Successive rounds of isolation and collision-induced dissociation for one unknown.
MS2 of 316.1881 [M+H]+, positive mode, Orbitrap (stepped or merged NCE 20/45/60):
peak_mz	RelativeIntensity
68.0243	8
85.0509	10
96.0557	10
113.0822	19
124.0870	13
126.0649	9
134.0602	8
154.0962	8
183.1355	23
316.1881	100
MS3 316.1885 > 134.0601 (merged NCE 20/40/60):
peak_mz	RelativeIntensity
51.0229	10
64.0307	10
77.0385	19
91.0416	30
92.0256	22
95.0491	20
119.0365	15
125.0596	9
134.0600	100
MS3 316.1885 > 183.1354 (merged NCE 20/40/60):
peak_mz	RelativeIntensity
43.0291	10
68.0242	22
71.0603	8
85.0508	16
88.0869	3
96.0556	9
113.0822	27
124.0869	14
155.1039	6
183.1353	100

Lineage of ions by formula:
C15H22N7O+ -(C7H14N6)-> C8H8NO+
C15H22N7O+ -(C8H7NO)-> C7H15N6+
1. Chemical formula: C15H21N7O
2. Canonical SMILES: c1(NN=Cc2ccc(OC)cc2)nc(NCC)nc(NCC)n1
